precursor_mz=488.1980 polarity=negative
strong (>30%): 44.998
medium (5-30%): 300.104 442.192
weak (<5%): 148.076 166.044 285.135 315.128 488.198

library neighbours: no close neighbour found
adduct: [M+HCOO]-
formula: C22H29N5O3S
name: 2-({6-[4-(3-METHOXYPHENYL)PIPERAZIN-1-YL]PYRIMIDIN-4-YL}SULFANYL)-N-[(OXOLAN-2-YL)METHYL]ACETAMIDE
smiles: COc1cccc(N2CCN(c3cc(SCC(=O)NCC4CCCO4)ncn3)CC2)c1
instrument: Orbitrap ID-X
collision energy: NCE 15/20/60 merged
